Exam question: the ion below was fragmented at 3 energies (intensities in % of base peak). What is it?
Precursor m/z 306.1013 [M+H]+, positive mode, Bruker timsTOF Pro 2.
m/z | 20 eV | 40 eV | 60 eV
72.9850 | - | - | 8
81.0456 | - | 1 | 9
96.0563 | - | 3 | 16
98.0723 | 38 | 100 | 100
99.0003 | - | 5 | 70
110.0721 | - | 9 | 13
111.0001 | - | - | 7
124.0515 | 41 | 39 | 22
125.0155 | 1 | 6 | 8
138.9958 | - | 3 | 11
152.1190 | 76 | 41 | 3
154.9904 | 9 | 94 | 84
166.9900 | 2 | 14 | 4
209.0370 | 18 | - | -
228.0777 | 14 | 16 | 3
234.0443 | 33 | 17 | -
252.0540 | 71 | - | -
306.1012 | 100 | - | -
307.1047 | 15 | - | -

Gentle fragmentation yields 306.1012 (C15H17ClN3O2+) as the main ion, while stronger fragmentation makes 98.0723 (C4H8N3+) the main ion.
1. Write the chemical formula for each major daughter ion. 252.0540 C11H11ClN3O2+; 234.0443 C11H9ClN3O+; 209.0370 C11H10ClO2+; 166.9900 C8H4ClO2+; 154.9904 C7H4ClO2+; 138.9958 C7H4ClO+; 99.0003 C5H4Cl+; 98.0723 C4H8N3+
2. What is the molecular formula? C15H16ClN3O2
3. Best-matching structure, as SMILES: Cn1ccnc1NC(=O)c1c(Cl)cccc1OCC1CC1
